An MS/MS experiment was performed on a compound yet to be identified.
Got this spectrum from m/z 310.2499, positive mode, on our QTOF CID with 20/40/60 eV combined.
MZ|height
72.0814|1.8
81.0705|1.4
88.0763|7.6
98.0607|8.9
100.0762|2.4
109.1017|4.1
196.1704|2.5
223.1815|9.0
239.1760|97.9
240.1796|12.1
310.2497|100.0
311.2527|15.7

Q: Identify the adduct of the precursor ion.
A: [M+H]+
Q: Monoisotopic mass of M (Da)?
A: 309.2416
Q: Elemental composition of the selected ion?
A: C17H32N3O2+
Q: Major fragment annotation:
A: 239.1760 C13H23N2O2+; 223.1815 C13H23N2O+; 109.1017 C8H13+; 98.0607 C5H8NO+; 88.0763 C4H10NO+
Q: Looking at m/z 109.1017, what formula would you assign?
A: C8H13+
Q: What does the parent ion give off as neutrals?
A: C4H9NO (morpholine) to 223.1815
Q: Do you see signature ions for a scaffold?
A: 100.0762 = methylene-morpholinium
Q: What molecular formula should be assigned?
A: C17H31N3O2
Q: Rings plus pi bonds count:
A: 4
Q: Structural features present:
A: tertiary amine, urea, morpholine
Q: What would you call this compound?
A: 3-cyclopropyl-3-methyl-1-({1-[(morpholin-4-yl)methyl]cyclohexyl}methyl)urea
Q: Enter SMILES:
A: CN(C(=O)NCC1(CN2CCOCC2)CCCCC1)C1CC1
